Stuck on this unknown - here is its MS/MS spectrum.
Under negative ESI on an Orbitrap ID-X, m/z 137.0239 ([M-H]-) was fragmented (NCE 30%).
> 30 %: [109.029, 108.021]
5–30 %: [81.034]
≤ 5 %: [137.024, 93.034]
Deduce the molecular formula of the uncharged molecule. C7H6O3. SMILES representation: Oc1ccc(O)cc1C=O. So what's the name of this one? 2,5-Dihydroxybenzaldehyde. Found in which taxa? Penicillium griseofulvum, Homo sapiens, among others.
